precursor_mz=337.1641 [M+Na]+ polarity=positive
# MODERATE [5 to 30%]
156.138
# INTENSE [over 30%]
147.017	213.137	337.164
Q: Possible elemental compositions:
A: C12H25F3N4S (-1.0 ppm), C14H23FN4O3 (-1.7 ppm), C17H22N4O2 (+1.9 ppm), C13H27FO7 (+2.5 ppm), C11H24F2N4O4 (-5.4 ppm); 28 CHNOPSFCl formulas within 10 ppm
Q: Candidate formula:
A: C17H22N4O2
Q: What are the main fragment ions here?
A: 213.137 C12H18N2Na+; 147.017 C5H4N2NaO2+
Q: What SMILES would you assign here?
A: c1cc(C)c(C)c(N2CCN(C(=O)Nc3cc(C)on3)CC2)c1
Q: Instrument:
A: Bruker timsTOF Pro 2
Q: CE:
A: 20/40/60 eV combined
Q: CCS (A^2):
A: 194.8
